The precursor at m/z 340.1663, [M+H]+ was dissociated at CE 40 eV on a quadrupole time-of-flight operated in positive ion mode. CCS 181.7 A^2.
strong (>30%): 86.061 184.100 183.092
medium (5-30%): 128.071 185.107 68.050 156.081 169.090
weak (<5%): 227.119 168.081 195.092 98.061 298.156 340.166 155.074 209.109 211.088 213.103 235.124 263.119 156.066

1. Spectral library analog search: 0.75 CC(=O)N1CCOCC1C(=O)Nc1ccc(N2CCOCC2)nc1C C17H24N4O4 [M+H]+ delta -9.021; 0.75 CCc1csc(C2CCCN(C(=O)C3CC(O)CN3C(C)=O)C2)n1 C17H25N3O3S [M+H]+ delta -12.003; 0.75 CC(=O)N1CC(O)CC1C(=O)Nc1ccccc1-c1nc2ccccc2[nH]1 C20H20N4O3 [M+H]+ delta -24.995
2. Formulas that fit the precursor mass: C12H27ClN5O2P (-0.2 ppm), C19H21N3O3 (+2.2 ppm), C11H25N5O5S (+4.1 ppm), C13H22N7O2P (+5.2 ppm), C14H30ClN3S2 (+6.1 ppm); 44 CHNOPSFCl formulas within 10 ppm
3. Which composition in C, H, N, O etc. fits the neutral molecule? C19H21N3O3
4. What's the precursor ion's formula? C19H22N3O3+
5. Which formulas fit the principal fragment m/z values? 184.100 C12H12N2+, 183.092 C12H11N2+, 86.061 C4H8NO+
6. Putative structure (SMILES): CC(=O)N1CC(O)CC1C(=O)NCc1ccnc(-c2ccccc2)c1
